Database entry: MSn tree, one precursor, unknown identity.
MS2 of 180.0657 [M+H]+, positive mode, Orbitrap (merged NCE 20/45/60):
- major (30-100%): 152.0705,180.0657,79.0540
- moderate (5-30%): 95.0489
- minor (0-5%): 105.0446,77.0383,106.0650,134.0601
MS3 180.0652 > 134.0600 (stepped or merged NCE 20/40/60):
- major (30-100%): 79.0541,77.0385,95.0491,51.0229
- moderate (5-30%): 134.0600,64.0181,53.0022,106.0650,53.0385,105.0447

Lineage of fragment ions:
C9H10NO3+ -(CH2O2)-> C8H8NO+
formula: C9H9NO3
smiles: O=C(O)c1cc2c(cn1)OCCC2
